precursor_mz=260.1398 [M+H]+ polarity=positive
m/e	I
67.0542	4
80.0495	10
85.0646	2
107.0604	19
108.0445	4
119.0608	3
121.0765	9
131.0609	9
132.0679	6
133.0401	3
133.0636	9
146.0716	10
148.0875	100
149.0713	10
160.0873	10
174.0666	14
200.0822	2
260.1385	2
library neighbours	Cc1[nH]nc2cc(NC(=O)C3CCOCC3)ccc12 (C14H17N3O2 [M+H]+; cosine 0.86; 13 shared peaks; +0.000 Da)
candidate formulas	C14H17N3O2 (+1.7 ppm), C9H20F3N3S (-1.9 ppm), C11H18FN3O3 (-2.7 ppm), C9H18ClN7 (+5.0 ppm), C9H17F4N3O (+6.7 ppm); 12 CHNOPSFCl formulas within 10 ppm
formula	C14H17N3O2
fragments	174.0666 C9H8N3O+; 160.0873 C9H10N3+; 148.0875 C8H10N3+; 146.0716 C8H8N3+; 80.0495 C5H6N+
smiles	Cc1n[nH]c2cc(NC(=O)C3CCCOC3)ccc12
instrument	Bruker timsTOF Pro 2
collision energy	40 eV
ccs	165.0
